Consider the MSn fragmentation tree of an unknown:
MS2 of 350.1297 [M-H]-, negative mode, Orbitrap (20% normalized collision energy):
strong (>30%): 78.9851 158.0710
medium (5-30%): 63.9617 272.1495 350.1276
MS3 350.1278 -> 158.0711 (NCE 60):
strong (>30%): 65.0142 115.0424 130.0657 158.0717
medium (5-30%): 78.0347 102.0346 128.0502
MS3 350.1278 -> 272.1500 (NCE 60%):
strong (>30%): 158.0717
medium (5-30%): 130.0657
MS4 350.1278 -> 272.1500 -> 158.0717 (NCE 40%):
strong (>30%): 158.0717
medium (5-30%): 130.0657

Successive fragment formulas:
C15H20N5O3S- -(CH2O2S)-> C14H18N5O- -(C5H10N2O)-> C9H8N3-
Q: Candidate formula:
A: C15H21N5O3S
Q: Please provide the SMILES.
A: Cc1cc(-c2ccncc2)nn1CCNC(=O)CN(C)S(C)(=O)=O
